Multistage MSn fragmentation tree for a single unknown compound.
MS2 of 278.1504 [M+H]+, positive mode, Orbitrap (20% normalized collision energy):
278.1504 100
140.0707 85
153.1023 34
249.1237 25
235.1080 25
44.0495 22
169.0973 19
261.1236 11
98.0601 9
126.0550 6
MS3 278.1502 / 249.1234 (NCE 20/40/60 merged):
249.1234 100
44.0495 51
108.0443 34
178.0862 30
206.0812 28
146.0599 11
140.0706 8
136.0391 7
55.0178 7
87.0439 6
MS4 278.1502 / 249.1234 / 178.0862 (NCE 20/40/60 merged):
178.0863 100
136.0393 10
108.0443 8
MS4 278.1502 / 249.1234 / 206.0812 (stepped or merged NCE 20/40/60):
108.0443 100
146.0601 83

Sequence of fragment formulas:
C14H20N3O3+, minus CH3N gives C13H17N2O3+, minus C3H5NO gives C10H12NO2+
C14H20N3O3+, minus CH3N gives C13H17N2O3+, minus C2H5N gives C11H12NO3+
{"formula": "C14H19N3O3", "smiles": "O(CCN)c1ccc(NC(=O)C2CCC(=O)NC2)cc1"}
